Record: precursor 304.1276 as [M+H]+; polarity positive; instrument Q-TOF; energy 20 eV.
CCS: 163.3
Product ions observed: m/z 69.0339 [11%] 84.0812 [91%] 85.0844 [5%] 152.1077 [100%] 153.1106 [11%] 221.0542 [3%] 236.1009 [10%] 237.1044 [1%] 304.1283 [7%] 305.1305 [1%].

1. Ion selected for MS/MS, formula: C13H17F3N3O2+
2. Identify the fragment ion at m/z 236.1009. C9H13F3N3O+
3. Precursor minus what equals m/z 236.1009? C4H4O
4. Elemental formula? C13H16F3N3O2
5. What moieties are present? amide; piperidine; trifluoromethyl
6. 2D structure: N1(C(=O)C2CC2)CCCCC1c1nnc(CC(F)(F)F)o1
